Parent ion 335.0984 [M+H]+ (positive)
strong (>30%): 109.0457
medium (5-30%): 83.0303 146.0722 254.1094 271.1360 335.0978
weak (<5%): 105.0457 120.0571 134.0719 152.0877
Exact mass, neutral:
334.0900
Which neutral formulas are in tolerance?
C15H15FN4O2S (+3.4 ppm), C11H20F2O7S (+4.0 ppm), C9H15ClF4N6O (-6.2 ppm), C14H19FO6S (+7.4 ppm); 88 CHNOPSFCl formulas within 10 ppm
What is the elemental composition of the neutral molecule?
C15H15FN4O2S
Peaks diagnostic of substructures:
109.0457 = fluorobenzyl
Does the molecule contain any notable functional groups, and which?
nitrile, sulfonamide, benzene ring, pyridine, aryl fluoride
Annotation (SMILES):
N#Cc1cccnc1NCCNS(=O)(=O)Cc1cccc(F)c1
Which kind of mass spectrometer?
Bruker timsTOF Pro 2
CE:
20/40/60 eV combined
Collision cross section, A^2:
174.2
